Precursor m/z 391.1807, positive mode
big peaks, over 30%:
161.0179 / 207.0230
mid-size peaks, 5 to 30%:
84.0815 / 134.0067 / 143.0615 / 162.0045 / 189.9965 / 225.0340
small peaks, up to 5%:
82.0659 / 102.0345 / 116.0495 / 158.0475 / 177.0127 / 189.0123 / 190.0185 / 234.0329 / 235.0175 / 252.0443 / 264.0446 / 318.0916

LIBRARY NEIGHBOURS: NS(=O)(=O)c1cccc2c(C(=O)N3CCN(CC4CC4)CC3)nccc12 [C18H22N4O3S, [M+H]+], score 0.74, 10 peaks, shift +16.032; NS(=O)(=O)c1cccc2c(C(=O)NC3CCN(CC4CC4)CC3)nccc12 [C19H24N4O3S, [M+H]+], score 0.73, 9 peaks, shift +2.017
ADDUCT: [M+H]+
CANDIDATE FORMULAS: C14H21F3N8O2 (-1.4 ppm), C19H26N4O3S (+2.2 ppm), C25H27O2P (-3.7 ppm), C13H29Cl2FN6O2 (+5.4 ppm), C15H28F2O9 (+8.4 ppm); 104 CHNOPSFCl formulas within 10 ppm
FORMULA: C19H26N4O3S
FRAGMENTS: 318.0916 C15H16N3O3S+, 235.0175 C10H7N2O3S+, 189.9965 C9H4NO2S+, 161.0179 C8H5N2S+, 143.0615 C9H7N2+, 84.0815 C5H10N+
DIAGNOSTIC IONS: 84.0815 = tetrahydropyridinium (piperidine type)
SMILES: C(=O)(NC1CCN(C(C)(C)C)CC1)c1nccc2c(S(N)(=O)=O)cccc12
INSTRUMENT: Bruker timsTOF Pro 2
COLLISION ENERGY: 60 eV
CCS: 197.3
